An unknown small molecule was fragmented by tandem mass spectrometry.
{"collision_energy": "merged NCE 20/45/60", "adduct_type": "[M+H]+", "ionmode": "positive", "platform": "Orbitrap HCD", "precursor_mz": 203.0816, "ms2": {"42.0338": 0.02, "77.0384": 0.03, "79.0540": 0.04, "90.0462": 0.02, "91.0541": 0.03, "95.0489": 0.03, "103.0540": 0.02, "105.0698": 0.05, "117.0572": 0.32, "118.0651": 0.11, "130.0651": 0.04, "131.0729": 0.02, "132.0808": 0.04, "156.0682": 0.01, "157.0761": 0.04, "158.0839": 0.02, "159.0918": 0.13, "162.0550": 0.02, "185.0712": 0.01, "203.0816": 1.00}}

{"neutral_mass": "202.0742", "precursor_ion": "C11H11N2O2+", "diagnostic_ions": "77.0384 = phenyl", "formula": "C11H10N2O2", "groups": "carboxylic acid, benzene ring, imidazole", "smiles": "Cc1cc(-n2ccnc2)ccc1C(=O)O"}
